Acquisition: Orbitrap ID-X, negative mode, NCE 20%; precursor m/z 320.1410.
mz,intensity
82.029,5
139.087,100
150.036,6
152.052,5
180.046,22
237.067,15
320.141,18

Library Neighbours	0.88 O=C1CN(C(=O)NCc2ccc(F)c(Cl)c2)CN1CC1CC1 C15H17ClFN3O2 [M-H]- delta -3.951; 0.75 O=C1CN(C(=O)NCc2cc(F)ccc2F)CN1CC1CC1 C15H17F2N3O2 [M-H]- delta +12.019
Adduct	[M-H]-
Formula	C16H20FN3O3
Name	4-cyclopropyl-N-[(3-fluoro-5-methoxyphenyl)methyl]-3-oxopiperazine-1-carboxamide
Smiles	COc1cc(F)cc(CNC(=O)N2CCN(C3CC3)C(=O)C2)c1
